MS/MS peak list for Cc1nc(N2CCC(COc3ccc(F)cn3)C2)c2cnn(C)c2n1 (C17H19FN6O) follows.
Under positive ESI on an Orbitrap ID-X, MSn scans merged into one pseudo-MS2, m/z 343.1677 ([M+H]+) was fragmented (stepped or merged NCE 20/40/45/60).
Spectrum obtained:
52.0181=0.03
67.0541=0.03 = C5H7+
79.0290=0.04
93.0446=0.03
106.0399=0.03
120.0555=0.04
147.0664=0.41 = C7H7N4+
176.0931=0.50 = C8H10N5+
202.1087=0.17 = C10H12N5+
213.1135=0.05 = C12H13N4+
230.1401=0.48 = C12H16N5+
343.1676=1.00 = C17H20FN6O+
